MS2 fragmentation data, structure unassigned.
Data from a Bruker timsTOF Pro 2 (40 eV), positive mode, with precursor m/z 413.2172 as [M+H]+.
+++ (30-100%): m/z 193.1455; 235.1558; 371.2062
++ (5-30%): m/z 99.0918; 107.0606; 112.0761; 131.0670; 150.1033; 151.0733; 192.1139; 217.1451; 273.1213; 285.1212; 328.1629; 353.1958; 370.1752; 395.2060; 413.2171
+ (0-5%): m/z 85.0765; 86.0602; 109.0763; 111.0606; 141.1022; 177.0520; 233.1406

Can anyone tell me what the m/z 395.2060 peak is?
C20H26F3N4O+
Can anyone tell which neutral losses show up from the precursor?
H2O (water) to 395.2060; C2H2O (ketene) to 371.2062
Molecular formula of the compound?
C20H27F3N4O2
Structure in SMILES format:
CC(=O)N1CCN(Cc2cccc(NC(=O)C3CCCC(C(F)(F)F)C3)n2)CC1
